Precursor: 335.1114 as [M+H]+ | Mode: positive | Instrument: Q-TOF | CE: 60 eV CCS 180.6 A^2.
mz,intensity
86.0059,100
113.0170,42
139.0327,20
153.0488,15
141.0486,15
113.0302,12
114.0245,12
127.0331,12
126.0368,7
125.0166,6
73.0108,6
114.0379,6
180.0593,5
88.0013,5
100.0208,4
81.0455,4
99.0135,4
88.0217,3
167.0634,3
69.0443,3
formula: C14H18N6S2
groups: aniline nitrogen, piperazine, imidazole, thiazole
name: 2-methyl-1-(4-methyl-1,3-thiazol-2-yl)-4-{6-methylimidazo[2,1-b][1,3,4]thiadiazol-2-yl}piperazine
smiles: Cc1csc(N2CCN(c3nn4cc(C)nc4s3)CC2C)n1
